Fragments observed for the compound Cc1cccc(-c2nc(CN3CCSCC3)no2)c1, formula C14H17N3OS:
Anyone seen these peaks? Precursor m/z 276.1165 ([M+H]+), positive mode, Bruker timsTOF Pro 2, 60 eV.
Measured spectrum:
87.027	2.5 "C4H7S+"
88.022	100.0 "C3H6NS+"
91.055	11.8 "C7H7+"
116.053	44.9 "C5H10NS+"
